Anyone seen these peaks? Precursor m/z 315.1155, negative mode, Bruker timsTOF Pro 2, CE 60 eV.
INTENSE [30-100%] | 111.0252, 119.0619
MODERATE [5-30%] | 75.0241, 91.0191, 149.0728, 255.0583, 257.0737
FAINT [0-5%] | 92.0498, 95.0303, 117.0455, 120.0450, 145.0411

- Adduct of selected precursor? [M-H]-
- Candidate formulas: C9H19ClF2N6O2 (+0.5 ppm), C10H23ClFN4O2P (-1.1 ppm), C17H17FN2O3 (+1.4 ppm), C11H18FN6O2P (+4.7 ppm), C20H16N2O2 (+5.1 ppm); 52 CHNOPSFCl formulas within 10 ppm
- Formula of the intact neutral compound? C17H17FN2O3
- What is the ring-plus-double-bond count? 10
- Assigned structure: CCOc1c(F)cccc1C(=O)Nc1cnc2c(c1)COCC2
